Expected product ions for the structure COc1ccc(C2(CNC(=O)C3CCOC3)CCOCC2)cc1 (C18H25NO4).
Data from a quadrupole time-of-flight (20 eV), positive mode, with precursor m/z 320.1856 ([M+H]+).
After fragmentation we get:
- (97.0653) 116
- (99.0447) 99
- (114.0920) 61
- (116.0711) 251
- (121.0656) 65
- (159.0810) 341
- (161.0968) 102
- (182.1181) 121
- (187.1123) 545
- (205.1231) 339
- (212.1286) 517
- (320.1868) 1000
